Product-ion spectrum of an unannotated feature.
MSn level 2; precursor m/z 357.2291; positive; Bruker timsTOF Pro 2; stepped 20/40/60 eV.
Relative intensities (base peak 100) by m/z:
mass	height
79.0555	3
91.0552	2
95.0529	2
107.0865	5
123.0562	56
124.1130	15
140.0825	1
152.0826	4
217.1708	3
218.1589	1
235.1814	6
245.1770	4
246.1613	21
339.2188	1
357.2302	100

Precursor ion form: [M+H]+. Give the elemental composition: C20H28N4O2. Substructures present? amide; piperidine; pyrazole. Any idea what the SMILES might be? Cc1[nH]nc(C(=O)N2CC3CCC2C(CNC(=O)C24CC(C2)C4)C3)c1C.
